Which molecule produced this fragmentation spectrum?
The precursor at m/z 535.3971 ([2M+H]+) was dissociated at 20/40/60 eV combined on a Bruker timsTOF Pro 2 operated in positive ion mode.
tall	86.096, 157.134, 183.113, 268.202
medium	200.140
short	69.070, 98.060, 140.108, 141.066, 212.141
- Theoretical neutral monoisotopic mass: 267.1947
- Write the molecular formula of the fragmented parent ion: C28H51N6O4+
- Formula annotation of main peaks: 268.202 C14H26N3O2+; 200.140 C9H18N3O2+; 183.113 C9H15N2O2+; 157.134 C8H17N2O+; 86.096 C5H12N+
- Assign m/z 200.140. C9H18N3O2+
- Molecular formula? C14H25N3O2
- Calculate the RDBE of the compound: 4
- What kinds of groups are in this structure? lactam, urea
- Tentative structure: C1(=O)CC(CNC(=O)NC2CC2(C)C)CN1CCC
